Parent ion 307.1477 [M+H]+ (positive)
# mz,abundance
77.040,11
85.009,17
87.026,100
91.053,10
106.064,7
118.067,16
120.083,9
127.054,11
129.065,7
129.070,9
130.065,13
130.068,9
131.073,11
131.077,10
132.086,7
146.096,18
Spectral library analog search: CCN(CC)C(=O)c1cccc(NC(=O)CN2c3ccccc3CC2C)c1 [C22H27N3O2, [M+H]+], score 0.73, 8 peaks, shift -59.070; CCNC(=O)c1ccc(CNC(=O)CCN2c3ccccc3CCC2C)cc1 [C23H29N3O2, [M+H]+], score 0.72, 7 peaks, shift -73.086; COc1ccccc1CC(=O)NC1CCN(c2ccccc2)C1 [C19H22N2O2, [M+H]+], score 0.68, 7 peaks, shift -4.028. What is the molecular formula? C16H22N2O2S. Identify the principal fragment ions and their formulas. 146.096 C10H12N+; 130.065 C9H8N+; 118.067 C5H12NS+; 87.026 C4H7S+; 85.009 C4H5S+. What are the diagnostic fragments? 91.053 = benzyl/tropylium, 77.040 = phenyl. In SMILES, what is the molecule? CCCc1ccccc1NC(=O)C(=O)N(C)C1CCSC1. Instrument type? Bruker timsTOF Pro 2. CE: 60 eV. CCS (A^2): 172.3.
